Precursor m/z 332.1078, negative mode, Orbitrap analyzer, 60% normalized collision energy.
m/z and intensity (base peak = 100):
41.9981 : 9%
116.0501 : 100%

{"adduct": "[M-H]-", "formula": "C16H19N3O3S", "smiles": "O=C(NCC1CCCS(=O)(=O)C1)c1ccnn1-c1ccccc1"}
